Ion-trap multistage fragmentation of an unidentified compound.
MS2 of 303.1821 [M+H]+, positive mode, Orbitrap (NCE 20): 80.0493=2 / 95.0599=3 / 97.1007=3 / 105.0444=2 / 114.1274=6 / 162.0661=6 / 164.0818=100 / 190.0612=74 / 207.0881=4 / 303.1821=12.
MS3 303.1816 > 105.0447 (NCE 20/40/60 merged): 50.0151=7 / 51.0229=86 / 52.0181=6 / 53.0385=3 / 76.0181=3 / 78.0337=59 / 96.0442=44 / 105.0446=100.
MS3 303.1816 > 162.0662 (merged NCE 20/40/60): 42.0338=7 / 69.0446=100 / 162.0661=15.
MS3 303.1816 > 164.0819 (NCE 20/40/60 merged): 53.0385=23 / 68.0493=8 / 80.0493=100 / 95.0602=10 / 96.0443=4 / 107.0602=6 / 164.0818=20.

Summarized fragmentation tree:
C16H23N4O2+ -(C10H18N2O2)-> C6H5N2+
C16H23N4O2+ -(C8H15NO)-> C8H8N3O+
C16H23N4O2+ -(C8H13NO)-> C8H10N3O+
{"formula": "C16H22N4O2", "name": "N-cycloheptyl-1-[(5-methyl-1,2,4-oxadiazol-3-yl)methyl]-1H-pyrrole-2-carboxamide", "smiles": "Cc1nc(Cn2cccc2C(=O)NC2CCCCCC2)no1"}
